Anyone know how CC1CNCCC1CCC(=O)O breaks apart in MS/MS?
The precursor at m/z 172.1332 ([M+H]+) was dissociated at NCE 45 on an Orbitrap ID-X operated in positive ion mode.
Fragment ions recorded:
S over 30%: 95.0852 [C7H11+] / 67.0539 [C5H7+] / 55.0540 [C4H7+] / 172.1330 [C9H18NO2+] / 136.1118 [C9H14N+] / 109.1009 [C8H13+] / 154.1223 [C9H16NO+] / 69.0696 [C5H9+]. M 5 to 30%: 71.0488 [C4H7O+] / 70.0648 [C4H8N+] / 44.0493 [C2H6N+] / 81.0696 [C6H9+] / 56.0492 [C3H6N+] / 58.0649 [C3H8N+] / 112.0754 [C6H10NO+] / 98.0961 [C6H12N+] / 84.0440 / 93.0695 [C7H9+] / 43.0177 [C2H3O+] / 110.0959 [C7H12N+].
